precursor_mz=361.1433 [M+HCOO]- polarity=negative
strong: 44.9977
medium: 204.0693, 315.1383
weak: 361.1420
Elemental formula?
C14H24N2O4S
Elemental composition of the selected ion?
C15H25N2O6S-
MS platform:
Orbitrap ID-X
CE:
20% (normalized)
